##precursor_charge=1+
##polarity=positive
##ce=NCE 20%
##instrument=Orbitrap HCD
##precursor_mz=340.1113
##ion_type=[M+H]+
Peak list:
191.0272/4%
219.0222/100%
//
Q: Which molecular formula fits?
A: C18H17N3O2S
Q: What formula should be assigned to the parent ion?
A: C18H18N3O2S+
Q: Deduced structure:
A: Cc1cc(C)cc(NC(=O)CSc2ccc(-c3ccco3)nn2)c1
